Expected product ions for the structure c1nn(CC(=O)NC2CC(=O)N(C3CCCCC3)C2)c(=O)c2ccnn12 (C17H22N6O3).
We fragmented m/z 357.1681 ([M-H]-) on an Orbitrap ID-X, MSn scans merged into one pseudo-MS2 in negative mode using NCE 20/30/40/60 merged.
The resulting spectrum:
m/z|I|Ion
41.9984|90|CNO-
65.0145|13|
67.0300|14|C3H3N2-
92.0253|2|
95.0250|7|C4H3N2O-
98.0360|2|
110.0359|7|
122.0360|100|
135.0312|3|C5H3N4O-
149.0231|5|
192.0524|13|C7H6N5O2-
330.1570|6|C16H20N5O3-
357.1676|12|C17H21N6O3-
